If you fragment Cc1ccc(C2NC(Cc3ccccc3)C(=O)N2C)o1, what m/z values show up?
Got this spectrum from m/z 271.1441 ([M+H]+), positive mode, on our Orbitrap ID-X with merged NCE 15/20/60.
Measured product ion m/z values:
   Ion m/z    int (%) assignment
--------------------------------
   42.0337         12     C2H4N+
   83.0488          4     C5H7O+
  103.0539          6      C8H7+
  120.0804         20    C8H10N+
  124.0753        100   C7H10NO+
  271.1444          8 C16H19N2O2+
